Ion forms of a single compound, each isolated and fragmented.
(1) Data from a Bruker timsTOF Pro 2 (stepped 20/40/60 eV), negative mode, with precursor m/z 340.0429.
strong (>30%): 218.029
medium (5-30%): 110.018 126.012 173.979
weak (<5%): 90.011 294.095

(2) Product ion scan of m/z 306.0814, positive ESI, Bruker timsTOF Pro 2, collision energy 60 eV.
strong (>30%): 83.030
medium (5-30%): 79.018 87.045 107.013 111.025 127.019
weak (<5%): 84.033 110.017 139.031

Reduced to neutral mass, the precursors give 305.0735 from 340.0429 as [M+Cl]-; 305.0741 from 306.0814 as [M+H]+.
FORMULA: C12H16FNO5S
FRAGMENTS: from the [M+H]+ precursor, 111.025 C6H4FO+; 87.045 C4H7O2+; 83.030 C5H4F+
SMILES: CN(C)S(=O)(=O)c1ccc(OCCCC(=O)O)c(F)c1
